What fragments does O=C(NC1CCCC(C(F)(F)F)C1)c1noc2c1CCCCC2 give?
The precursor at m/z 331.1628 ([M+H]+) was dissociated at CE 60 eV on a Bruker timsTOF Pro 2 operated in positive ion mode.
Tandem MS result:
77.0401 ... 10
79.0556 ... 7
80.0144 ... 8
80.0525 ... 5
81.0711 ... 10 (C6H9+)
91.0552 ... 21
93.0582 ... 8
95.0303 ... 4
103.0363 ... 3 (C5H5F2+)
108.0454 ... 2
108.0809 ... 3 (C7H10N+)
109.0459 ... 20
111.0615 ... 14
131.0675 ... 3 (C7H9F2+)
164.0712 ... 100 (C9H10NO2+)
182.0820 ... 2
CCS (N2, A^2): 175.9
